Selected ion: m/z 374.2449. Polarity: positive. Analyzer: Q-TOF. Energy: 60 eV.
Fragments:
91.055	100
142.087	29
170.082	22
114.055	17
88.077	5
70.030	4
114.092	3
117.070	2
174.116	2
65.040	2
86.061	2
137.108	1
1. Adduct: [M+H]+
2. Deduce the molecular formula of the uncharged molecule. C21H31N3O3
3. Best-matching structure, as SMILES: CCC1CN(C(=O)CCC(=O)N2CCOCC2)CCN1Cc1ccccc1
